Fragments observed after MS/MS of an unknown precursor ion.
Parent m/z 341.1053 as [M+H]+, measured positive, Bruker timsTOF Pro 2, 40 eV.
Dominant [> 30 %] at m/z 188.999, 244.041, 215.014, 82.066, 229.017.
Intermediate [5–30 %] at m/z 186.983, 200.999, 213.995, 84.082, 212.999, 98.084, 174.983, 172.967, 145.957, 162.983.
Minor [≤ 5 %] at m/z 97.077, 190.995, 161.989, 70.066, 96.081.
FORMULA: C14H18Cl2N6
SMILES: Cn1cc(CCN2CCN(c3ncc(Cl)cc3Cl)CC2)nn1
